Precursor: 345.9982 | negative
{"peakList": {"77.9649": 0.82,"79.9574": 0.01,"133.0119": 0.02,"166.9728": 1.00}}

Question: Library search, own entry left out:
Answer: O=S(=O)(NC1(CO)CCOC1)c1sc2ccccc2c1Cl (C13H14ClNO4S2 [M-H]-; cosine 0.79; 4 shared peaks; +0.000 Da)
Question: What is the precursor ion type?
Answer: [M-H]-
Question: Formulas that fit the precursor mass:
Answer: C13H14ClNO4S2 (+0.6 ppm), C8H6ClF4N5O4 (+3.0 ppm), C6H14ClF3N3O4PS (-8.2 ppm); 110 CHNOPSFCl formulas within 10 ppm
Question: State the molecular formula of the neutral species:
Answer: C13H14ClNO4S2
Question: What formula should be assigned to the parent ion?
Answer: C13H13ClNO4S2-
Question: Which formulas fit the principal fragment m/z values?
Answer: 166.9728 C8H4ClS-; 77.9649 NO2S-
Question: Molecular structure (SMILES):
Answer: CCCC(NS(=O)(=O)c1sc2ccccc2c1Cl)C(=O)O
Question: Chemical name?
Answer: 2-(3-chloro-1-benzothiophene-2-sulfonamido)pentanoic acid
Question: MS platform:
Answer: Bruker timsTOF Pro 2
Question: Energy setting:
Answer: 60 eV
Question: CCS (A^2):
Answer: 169.8
